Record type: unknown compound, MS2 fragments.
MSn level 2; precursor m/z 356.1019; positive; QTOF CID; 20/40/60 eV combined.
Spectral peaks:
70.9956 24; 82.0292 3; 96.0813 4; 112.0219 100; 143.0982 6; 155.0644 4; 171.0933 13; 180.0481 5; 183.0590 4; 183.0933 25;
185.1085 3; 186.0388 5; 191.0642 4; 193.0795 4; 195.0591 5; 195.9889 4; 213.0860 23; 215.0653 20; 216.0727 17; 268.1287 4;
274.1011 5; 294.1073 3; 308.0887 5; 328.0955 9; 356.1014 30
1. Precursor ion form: [M+H]+
2. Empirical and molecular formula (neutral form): C14H18FN5OS2
3. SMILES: Cc1nc(CN2CC(F)CC2CN(C)C(=O)c2cnns2)cs1
